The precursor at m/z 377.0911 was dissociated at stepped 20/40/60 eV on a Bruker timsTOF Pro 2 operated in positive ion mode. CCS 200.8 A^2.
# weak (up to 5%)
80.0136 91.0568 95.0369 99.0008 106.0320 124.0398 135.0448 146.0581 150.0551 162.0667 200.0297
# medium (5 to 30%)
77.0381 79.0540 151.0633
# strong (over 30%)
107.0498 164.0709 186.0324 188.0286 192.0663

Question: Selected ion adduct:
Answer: [M+H]+
Question: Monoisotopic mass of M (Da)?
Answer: 376.0826
Question: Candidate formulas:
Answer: C18H17ClN2O5 (+3.3 ppm), C16H19ClF2N2O2S (+3.8 ppm), C16H21FO5S2 (+6.3 ppm); 164 CHNOPSFCl formulas within 10 ppm
Question: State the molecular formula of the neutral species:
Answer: C18H17ClN2O5
Question: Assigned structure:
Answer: c1c(Cl)c(NC(=O)CNC(=O)COc2ccccc2)cc2c1OCCO2
